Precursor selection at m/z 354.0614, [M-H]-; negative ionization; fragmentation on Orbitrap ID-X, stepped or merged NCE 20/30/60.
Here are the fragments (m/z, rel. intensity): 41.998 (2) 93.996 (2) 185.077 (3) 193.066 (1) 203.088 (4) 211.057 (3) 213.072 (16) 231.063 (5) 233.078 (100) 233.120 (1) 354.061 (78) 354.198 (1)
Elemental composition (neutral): C16H15F2NO4S. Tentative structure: CC(C(=O)NS(C)(=O)=O)c1ccc(-c2ccc(O)c(F)c2)c(F)c1.
